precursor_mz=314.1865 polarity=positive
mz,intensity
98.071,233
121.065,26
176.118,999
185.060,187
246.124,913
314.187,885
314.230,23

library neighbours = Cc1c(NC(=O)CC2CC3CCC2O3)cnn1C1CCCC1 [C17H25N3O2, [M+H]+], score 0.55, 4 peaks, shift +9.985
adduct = [M+H]+
formula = C18H23N3O2
fragments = 246.124 C13H16N3O2+, 176.118 C10H14N3+, 98.071 C4H8N3+
smiles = C1CCCC1n1ncc(NC(=O)Cc2cccc(OC)c2)c1C
instrument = Orbitrap ID-X
collision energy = NCE 20
